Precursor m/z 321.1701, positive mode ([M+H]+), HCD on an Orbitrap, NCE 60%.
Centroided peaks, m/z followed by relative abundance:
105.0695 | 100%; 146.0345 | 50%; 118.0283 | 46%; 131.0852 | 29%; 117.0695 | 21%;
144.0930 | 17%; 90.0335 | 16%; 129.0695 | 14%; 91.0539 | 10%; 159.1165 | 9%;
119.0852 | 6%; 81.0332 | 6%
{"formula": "C19H20N4O", "smiles": "Cc1ccccc1C1CCN(C(=O)c2ccc3n[nH]nc3c2)CC1"}
